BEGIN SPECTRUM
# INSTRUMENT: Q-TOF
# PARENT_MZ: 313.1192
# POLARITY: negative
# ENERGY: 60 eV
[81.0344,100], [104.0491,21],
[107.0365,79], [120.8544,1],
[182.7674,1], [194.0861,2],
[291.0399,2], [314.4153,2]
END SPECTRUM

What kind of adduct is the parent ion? [M-H]-
Neutral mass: 314.1267
Molecular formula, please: C17H18N2O4
Index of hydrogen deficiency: 10
Inferred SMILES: Cc1cc(C)c(C(=O)O)cc1NC(=O)c1oc(C2CC2)nc1C
